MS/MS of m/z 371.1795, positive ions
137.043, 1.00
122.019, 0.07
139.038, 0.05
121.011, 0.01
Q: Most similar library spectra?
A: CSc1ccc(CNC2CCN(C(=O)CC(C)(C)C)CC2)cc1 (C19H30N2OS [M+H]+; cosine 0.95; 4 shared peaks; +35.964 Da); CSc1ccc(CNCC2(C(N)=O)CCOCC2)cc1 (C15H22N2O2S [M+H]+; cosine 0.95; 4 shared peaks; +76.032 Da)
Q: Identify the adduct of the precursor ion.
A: [M+H]+
Q: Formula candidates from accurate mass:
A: C21H26N2O2S (+2.0 ppm), C23H27ClO2 (+6.1 ppm), C15H31ClN2O4S (+7.9 ppm), C18H27F5S (-8.5 ppm); 76 CHNOPSFCl formulas within 10 ppm
Q: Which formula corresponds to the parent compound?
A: C21H26N2O2S
Q: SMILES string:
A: c12cc(OC)ccc1N(C(=O)CN(C)Cc1ccc(SC)cc1)CCC2
Q: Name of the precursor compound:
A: 1-(6-methoxy-1,2,3,4-tetrahydroquinolin-1-yl)-2-[methyl({[4-(methylsulfanyl)phenyl]methyl})amino]ethan-1-one
Q: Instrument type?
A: Bruker timsTOF Pro 2
Q: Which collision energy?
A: 40 eV
Q: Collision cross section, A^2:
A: 191.2
